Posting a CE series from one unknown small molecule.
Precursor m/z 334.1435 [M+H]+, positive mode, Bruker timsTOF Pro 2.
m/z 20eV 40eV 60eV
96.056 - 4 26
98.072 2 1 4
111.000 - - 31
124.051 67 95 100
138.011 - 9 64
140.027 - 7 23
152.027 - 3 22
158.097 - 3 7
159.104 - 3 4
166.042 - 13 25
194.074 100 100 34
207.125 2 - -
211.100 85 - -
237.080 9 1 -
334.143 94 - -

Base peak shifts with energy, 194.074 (C11H13ClN+) first, then 124.051 (C5H6N3O+) at the top of the ramp.
Formula	C16H20ClN5O
Smiles	Cn1ccc(NC(=O)NC2CCCN(c3ccccc3Cl)C2)n1
